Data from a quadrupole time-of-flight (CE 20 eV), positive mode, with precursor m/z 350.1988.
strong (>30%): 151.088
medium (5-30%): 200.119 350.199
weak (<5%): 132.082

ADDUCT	[M+H]+
CANDIDATE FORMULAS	C20H23N5O (+3.6 ppm), C19H27NO5 (+7.4 ppm), C17H29F2NO2S (+8.1 ppm), C9H25F2N7O5 (+8.6 ppm); 27 CHNOPSFCl formulas within 10 ppm
FORMULA	C20H23N5O
FRAGMENTS	200.119 C12H14N3+; 151.088 C8H11N2O+; 132.082 C9H10N+
RDBE	12
GROUPS	amide; benzene ring; pyrazole
NAME	2-(3-ethyl-1-methyl-1H-pyrazol-5-yl)-1-[3-(1H-pyrazol-1-yl)-1,2,3,4-tetrahydroquinolin-1-yl]ethan-1-one
SMILES	C1c2ccccc2N(C(=O)Cc2cc(CC)nn2C)CC1n1cccn1
